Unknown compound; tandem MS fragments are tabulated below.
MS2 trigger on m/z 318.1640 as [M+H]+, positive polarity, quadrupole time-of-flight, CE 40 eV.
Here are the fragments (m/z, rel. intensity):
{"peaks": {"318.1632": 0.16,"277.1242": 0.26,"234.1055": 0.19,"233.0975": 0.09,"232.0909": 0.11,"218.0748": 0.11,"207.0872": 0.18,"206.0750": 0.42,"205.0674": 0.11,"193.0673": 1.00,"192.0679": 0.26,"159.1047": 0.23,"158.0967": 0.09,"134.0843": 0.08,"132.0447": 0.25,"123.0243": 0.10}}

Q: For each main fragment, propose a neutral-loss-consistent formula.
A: 277.1242 C14H19N3OS+; 234.1055 C12H16N3S+; 232.0909 C12H14N3S+; 218.0748 C11H12N3S+; 206.0750 C10H12N3S+
Q: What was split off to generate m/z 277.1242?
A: C3H5
Q: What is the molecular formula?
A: C17H23N3OS
Q: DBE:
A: 8
Q: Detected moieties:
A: aniline nitrogen, thiazole
Q: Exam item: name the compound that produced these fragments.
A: 4-[2,5-dimethyl-1-(prop-2-en-1-yl)-1H-pyrrol-3-yl]-N-[(oxolan-2-yl)methyl]-1,3-thiazol-2-amine
Q: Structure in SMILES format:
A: C=CCn1c(C)cc(-c2csc(NCC3CCCO3)n2)c1C
